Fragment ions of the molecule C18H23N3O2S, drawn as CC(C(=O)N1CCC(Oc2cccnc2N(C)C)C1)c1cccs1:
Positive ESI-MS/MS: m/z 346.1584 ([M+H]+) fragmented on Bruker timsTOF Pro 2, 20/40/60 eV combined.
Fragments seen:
70.0653 69
77.0387 31
95.0368 38
96.0447 123
111.0266 328
123.0559 35
124.0636 336
137.0714 52
139.0872 758
149.0712 38
163.0869 20
208.0800 34
346.1591 999
CCS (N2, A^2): 173.3
